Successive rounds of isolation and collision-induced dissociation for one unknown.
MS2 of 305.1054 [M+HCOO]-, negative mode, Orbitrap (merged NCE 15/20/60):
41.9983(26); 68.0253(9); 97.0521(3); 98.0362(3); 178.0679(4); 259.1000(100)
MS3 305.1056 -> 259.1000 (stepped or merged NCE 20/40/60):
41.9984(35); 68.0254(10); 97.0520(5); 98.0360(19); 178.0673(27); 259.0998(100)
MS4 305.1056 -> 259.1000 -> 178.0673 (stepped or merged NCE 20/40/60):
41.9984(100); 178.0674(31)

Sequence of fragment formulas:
C14H14FN4O3- -(CH2O2)-> C13H12FN4O- -(C3H3N3)-> C10H9FNO-
1. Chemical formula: C13H13FN4O
2. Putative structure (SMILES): O=C(NCc1ncn[nH]1)C1CC1c1ccc(F)cc1
3. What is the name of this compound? (1R,2R)-2-(4-fluorophenyl)-N-[(4H-1,2,4-triazol-3-yl)methyl]cyclopropane-1-carboxamide
